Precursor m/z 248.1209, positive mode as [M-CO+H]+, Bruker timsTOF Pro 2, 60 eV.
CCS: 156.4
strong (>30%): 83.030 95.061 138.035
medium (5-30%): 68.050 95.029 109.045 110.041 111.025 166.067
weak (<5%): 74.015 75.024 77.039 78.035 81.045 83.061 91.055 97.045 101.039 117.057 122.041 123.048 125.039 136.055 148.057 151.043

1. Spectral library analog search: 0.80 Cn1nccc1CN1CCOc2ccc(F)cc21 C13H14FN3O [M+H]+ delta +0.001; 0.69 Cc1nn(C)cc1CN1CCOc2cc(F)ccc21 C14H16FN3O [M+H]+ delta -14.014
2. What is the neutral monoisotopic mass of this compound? 275.1092
3. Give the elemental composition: C14H17N3OS
4. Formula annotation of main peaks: 166.067 C9H12NS+; 95.061 C5H7N2+; 68.050 C4H6N+
5. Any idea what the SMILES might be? C1Cc2nc(C)cn2CC1NC(=O)Cc1cccs1
